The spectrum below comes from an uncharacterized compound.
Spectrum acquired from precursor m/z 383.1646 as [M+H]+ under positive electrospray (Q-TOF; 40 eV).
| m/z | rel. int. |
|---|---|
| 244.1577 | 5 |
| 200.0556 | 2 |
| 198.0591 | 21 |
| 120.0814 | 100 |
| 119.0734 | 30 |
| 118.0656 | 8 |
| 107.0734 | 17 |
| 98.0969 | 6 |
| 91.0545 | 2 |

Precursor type [M+H]+; M(neutral) = 383.1646 - 1.0073 = 382.1573 Da.
Accurate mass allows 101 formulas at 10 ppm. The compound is C18H26N2O5S (+2.8 ppm, 7 rings plus double bonds).
Annotated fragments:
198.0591 C9H12NO2S+, loss of C9H15NO3
120.0814 C8H10N+, loss of C10H17NO5S
119.0734 C8H9N+, loss of C10H18NO5S
118.0656 C8H8N+, loss of C10H19NO5S
107.0734 C7H9N+, loss of C11H18NO5S
Cleaved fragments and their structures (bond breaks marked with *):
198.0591 *CN(c1ccccc1C)S(C)(=O)=O
120.0814 *CN(*)c1ccccc1C
119.0734 *CN(*)c1ccccc1C
118.0656 *CN(*)c1ccccc1C
We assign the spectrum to methyl 1-{2-[N-(2-methylphenyl)methanesulfonamido]acetamido}cyclohexane-1-carboxylate, formula C18H26N2O5S, SMILES COC(=O)C1(NC(=O)CN(c2ccccc2C)S(C)(=O)=O)CCCCC1.
